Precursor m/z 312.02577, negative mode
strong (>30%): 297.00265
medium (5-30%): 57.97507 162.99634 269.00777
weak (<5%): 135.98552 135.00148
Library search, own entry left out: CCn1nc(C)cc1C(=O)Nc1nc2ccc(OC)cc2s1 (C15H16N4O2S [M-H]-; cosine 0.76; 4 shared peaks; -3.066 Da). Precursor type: [M-H]-. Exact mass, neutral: 313.0344. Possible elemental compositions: C8H8FN9S2 (+0.8 ppm), C9H13ClF5NOS (+1.3 ppm), C20H5F2NO (-2.8 ppm), C12H7ClF3N5 (-3.7 ppm), C15H11N3OS2 (-4.2 ppm); 35 CHNOPSFCl formulas within 5 ppm. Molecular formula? C15H11N3OS2. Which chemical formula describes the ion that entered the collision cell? C15H10N3OS2-. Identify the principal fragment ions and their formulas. 297.00265 C14H7N3OS2-; 162.99634 C7H3N2OS-; 135.00148 C6H3N2S-. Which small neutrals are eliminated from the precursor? CH3 (a methyl radical) to 297.00265. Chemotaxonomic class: Organoheterocyclic compounds > Benzothiazoles. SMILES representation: COc1ccc2nc(Nc3nc4ccccc4s3)sc2c1. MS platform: Orbitrap ID-X. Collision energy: 60% (normalized).
